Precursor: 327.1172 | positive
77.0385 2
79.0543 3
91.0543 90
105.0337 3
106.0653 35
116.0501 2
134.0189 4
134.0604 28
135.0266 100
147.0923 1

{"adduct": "[M+H]+", "neutral_mass": "326.1089", "formula": "C18H18N2O2S", "precursor_ion": "C18H19N2O2S+", "fragments": "135.0266 C8H7S+, 134.0604 C8H8NO+, 134.0189 C8H6S+, 106.0653 C7H8N+, 91.0543 C7H7+", "diagnostic_ions": "91.0543 = benzyl/tropylium, 77.0385 = phenyl", "groups": "amide; thioether; benzene ring", "smiles": "C1Sc2ccccc2C1C(=O)Nc1ccccc1CC(=O)NC", "name": "N-{2-[(methylcarbamoyl)methyl]phenyl}-2,3-dihydro-1-benzothiophene-3-carboxamide", "instrument": "Bruker timsTOF Pro 2", "collision_energy": "60 eV", "ccs": "175.6"}
